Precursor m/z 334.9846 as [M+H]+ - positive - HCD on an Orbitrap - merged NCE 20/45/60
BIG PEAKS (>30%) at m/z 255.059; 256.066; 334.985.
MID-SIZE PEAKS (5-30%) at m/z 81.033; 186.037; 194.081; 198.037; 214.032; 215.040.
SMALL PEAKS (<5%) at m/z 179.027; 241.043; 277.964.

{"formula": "C14H11BrN2OS", "neutral_losses": "Br (a bromine radical) to 256.066, BrH (hydrogen bromide) to 255.059", "rdbe": "10", "smiles": "Cc1sc2ncn(C)c(=O)c2c1-c1ccc(Br)cc1"}
